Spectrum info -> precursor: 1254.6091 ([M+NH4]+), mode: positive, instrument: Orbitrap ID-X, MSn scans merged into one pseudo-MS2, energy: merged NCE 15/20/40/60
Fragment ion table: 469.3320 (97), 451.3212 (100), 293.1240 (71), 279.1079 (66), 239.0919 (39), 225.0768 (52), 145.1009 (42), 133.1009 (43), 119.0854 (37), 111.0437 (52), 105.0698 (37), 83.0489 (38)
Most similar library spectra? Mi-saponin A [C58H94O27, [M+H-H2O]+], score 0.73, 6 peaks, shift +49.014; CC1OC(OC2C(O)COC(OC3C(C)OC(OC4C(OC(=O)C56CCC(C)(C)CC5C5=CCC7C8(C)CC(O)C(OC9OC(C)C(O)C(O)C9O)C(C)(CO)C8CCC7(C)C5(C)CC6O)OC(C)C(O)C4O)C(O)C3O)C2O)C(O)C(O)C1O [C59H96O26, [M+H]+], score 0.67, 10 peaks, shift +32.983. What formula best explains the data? C58H92O28. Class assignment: Terpene glycosides. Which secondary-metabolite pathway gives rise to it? Terpenoids > Triterpenoids > Oleanane triterpenoids. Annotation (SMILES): O1C(C)C(OC2OCC(O)C(OC3OC(C)C(O)C(O)C3O)C2O)C(O)C(O)C1OC1C(OC(=O)C23CCC(C)(C)CC2C2=CCC4C5(C)CC(O)C(OC6OC(C(=O)O)C(O)C(O)C6O)C(C)(CO)C5C(O)CC4(C)C2(C)CC3)OCC(O)C1O. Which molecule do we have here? Butyroside C. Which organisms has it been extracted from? Mimusops laurifolia, Mimusops elengi.
